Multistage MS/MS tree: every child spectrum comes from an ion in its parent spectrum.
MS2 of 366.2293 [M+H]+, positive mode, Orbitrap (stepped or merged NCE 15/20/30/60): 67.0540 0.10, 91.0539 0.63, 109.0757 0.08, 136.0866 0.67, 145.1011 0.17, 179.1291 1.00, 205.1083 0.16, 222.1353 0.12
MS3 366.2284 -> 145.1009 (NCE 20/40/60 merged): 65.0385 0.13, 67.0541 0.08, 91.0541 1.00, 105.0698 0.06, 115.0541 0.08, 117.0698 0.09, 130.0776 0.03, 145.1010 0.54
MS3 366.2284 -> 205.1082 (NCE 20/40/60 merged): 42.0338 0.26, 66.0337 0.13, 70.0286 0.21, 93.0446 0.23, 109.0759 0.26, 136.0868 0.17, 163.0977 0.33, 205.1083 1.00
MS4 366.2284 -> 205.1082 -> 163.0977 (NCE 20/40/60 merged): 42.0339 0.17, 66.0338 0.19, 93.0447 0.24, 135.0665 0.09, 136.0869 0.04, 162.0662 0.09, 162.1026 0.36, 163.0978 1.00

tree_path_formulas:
C21H28N5O+ -(C10H15N5O)-> C11H13+
C21H28N5O+ -(C11H15N)-> C10H13N4O+ -(C2H2O)-> C8H11N4+
{"formula": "C21H27N5O", "smiles": "c1cccc(C(CCC=C)NC(=O)N2CCN(c3nccnc3C)CC2)c1"}
